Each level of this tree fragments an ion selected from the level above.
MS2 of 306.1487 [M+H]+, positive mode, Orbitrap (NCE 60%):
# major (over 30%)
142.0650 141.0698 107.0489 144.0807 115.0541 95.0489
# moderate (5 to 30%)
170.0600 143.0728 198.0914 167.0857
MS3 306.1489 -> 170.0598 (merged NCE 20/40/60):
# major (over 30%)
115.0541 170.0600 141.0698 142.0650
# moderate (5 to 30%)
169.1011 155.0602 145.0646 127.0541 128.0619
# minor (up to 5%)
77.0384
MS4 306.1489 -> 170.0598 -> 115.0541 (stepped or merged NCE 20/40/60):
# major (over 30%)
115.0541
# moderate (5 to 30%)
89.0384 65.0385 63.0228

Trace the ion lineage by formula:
C20H20NO2+ -(C9H12O)-> C11H8NO+ -(C2HNO)-> C9H7+
FORMULA: C20H19NO2
SMILES: CCC(Oc1ccccc1)C(=O)Nc1cccc2ccccc12
